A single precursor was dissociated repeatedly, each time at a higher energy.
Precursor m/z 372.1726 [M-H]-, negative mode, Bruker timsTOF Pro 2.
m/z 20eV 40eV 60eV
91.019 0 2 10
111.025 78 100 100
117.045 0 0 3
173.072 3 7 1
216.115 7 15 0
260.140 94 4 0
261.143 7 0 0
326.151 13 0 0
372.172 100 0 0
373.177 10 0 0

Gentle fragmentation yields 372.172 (C20H23FN3O3-) as the main ion, while stronger fragmentation makes 111.025 (C6H4FO-) the main ion.
fragments	326.151 C18H20N3O3-, 260.140 C14H18N3O2-, 216.115 C12H14N3O-, 111.025 C6H4FO-, 91.019 C6H3O-
formula	C20H24FN3O3
name	rac-1-[(5R,7S)-5,7-dimethyl-1H,4H,5H,7H-pyrano[3,4-c]pyrazole-3-carbonyl]-4-(2-fluorophenoxy)piperidine
smiles	CC1Cc2c(C(=O)N3CCC(Oc4ccccc4F)CC3)n[nH]c2C(C)O1
